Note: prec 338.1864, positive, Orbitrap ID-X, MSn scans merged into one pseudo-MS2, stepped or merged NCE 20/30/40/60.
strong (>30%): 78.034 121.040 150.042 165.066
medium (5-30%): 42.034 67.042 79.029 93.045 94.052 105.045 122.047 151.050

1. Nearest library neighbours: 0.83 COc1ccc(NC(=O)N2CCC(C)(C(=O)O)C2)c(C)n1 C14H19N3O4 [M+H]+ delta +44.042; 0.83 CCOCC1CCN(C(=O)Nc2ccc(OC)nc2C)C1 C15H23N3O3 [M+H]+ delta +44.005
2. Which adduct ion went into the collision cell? [M+H]+
3. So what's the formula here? C20H23N3O2
4. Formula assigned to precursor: C20H24N3O2+
5. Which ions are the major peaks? 165.066 C8H9N2O2+; 151.050 C7H7N2O2+; 150.042 C7H6N2O2+; 122.047 C6H6N2O+; 121.040 C6H5N2O+; 105.045 C6H5N2+; 94.052 C5H6N2+; 78.034 C5H4N+
6. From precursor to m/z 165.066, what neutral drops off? C12H15N
7. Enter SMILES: C1(c2ccccc2)N(C(=O)Nc2ccc(OC)nc2C)CC12CCC2
